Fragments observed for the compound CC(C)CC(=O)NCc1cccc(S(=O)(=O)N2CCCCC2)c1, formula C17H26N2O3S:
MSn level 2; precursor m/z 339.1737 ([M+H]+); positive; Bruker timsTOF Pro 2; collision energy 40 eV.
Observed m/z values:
+++ (above 30% of base peak): 84.081 [C5H10N+] / 91.055 [C7H7+]. ++ (5-30%): 106.066 [C7H8N+] / 134.061 [C8H8NO+] / 155.017 [C7H7O2S+] / 190.123 [C12H16NO+] / 238.090 [C12H16NO2S+].
